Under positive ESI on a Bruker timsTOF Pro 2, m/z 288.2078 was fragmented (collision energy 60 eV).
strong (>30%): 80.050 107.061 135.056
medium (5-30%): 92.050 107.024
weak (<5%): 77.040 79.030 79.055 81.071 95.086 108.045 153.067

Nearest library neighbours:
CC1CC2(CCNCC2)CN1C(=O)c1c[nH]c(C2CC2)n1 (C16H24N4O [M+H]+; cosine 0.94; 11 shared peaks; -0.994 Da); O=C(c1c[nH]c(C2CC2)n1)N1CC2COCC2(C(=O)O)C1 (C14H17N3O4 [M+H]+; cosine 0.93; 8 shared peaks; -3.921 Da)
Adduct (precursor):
[M+H]+
Proposed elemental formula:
C17H25N3O
Give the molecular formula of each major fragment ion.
135.056 C7H7N2O+, 107.061 C6H7N2+, 107.024 C5H3N2O+, 92.050 C6H6N+, 80.050 C5H6N+
Resolved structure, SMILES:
CC(C)C1N(C(=O)c2c[nH]c(C3CC3)n2)CC12CCCC2
